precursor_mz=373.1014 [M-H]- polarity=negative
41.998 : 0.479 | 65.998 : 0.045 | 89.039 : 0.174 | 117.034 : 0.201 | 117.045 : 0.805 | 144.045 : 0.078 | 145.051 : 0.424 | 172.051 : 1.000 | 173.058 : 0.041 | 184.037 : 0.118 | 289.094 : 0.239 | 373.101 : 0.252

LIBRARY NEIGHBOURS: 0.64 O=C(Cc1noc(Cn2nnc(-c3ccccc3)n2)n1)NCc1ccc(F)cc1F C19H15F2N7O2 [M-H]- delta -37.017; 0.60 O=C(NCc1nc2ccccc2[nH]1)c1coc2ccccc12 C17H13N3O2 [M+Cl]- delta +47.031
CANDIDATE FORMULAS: C16H29Cl2FS2 (+4.0 ppm), C17H13F3N6O (-4.3 ppm), C19H16F6O (-5.0 ppm); 69 CHNOPSFCl formulas within 5 ppm
FORMULA: C17H13F3N6O
CLASS: Tetrazoles
SMILES: O=C(Cn1nnc(-c2ccccc2)n1)NN=Cc1ccccc1C(F)(F)F
INSTRUMENT: Orbitrap ID-X, MSn scans merged into one pseudo-MS2
COLLISION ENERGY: stepped or merged NCE 20/30/40/60
